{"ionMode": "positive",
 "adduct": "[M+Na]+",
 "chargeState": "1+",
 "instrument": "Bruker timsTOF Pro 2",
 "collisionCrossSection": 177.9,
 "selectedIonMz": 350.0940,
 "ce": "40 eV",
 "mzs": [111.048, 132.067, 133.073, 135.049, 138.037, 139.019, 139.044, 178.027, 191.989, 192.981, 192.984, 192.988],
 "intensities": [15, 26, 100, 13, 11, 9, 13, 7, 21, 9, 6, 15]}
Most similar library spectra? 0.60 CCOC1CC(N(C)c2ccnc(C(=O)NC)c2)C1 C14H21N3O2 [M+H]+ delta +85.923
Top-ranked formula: C14H18FN3O3S
Give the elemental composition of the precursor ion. C14H18FN3NaO3S+
What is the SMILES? COc1cc(F)ccc1N(C)S(=O)(=O)c1cn(C(C)C)cn1
